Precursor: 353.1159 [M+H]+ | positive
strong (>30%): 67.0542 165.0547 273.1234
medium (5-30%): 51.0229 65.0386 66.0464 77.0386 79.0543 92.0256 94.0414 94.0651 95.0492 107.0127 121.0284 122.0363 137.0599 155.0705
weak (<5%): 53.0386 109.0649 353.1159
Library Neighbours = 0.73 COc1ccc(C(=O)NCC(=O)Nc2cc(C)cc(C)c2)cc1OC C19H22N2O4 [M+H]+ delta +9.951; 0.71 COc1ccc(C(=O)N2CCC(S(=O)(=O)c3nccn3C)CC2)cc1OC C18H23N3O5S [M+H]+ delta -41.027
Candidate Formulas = C19H16F4O2 (-0.1 ppm), C9H15ClF2N10O (-0.2 ppm), C16H20N2O5S (-1.9 ppm), C9H23ClFN4O5P (+2.2 ppm), C8H22ClFN6O4S (-2.7 ppm); 51 CHNOPSFCl formulas within 5 ppm
Formula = C16H20N2O5S
Diagnostic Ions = 77.0386 = phenyl
Smiles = COc1ccc(-c2nc(C3(S(C)(=O)=O)CCCC3)no2)cc1OC
Instrument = Orbitrap ID-X, MSn scans merged into one pseudo-MS2
Collision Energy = NCE 20/30/40/60 merged
